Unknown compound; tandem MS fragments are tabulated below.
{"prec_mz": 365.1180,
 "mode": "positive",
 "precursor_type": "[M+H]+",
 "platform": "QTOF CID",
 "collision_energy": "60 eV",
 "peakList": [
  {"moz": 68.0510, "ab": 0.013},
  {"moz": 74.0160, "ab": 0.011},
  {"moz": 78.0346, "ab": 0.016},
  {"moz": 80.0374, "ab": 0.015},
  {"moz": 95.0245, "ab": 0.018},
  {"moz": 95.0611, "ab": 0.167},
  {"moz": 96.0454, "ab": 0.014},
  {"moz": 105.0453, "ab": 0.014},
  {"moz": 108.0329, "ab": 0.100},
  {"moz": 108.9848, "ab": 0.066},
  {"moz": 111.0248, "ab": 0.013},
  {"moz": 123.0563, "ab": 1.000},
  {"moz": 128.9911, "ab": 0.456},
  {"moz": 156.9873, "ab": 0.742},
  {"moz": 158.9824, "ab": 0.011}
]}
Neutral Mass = 364.1102
Fragments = 128.9911 C6H3ClF+
Formula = C17H18ClFN4O2
Smiles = C(=O)(c1ccc(F)cc1Cl)N1CCN(C(=O)c2cn[nH]c2CC)CC1
Name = 1-(2-chloro-4-fluorobenzoyl)-4-(5-ethyl-1H-pyrazole-4-carbonyl)piperazine
